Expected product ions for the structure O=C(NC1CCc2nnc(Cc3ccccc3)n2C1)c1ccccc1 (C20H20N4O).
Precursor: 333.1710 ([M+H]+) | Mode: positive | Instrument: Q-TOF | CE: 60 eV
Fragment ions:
- STRONG, over 30%: 77.039 105.034 134.072
- MEDIUM, 5 to 30%: 78.034 91.055 95.048 96.056 108.056 173.096 186.104 212.119
